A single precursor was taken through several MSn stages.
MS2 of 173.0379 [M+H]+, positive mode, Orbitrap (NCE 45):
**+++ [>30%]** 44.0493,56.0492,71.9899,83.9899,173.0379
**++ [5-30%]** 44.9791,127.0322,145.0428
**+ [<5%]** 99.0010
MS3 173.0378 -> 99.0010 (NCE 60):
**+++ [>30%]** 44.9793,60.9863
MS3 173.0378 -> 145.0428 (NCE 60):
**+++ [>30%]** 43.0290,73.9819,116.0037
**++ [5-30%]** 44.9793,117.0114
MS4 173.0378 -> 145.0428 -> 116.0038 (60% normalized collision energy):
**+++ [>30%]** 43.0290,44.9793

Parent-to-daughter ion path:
C6H9N2O2S+ -(C3H6O2)-> C3H3N2S+
C6H9N2O2S+ -(CO)-> C5H9N2OS+ -(C2H5)-> C3H4N2OS+
1. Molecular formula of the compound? C6H8N2O2S
2. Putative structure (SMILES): CCNc1nc(C(=O)O)cs1
3. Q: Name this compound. 2-(ethylamino)-1,3-thiazole-4-carboxylic acid
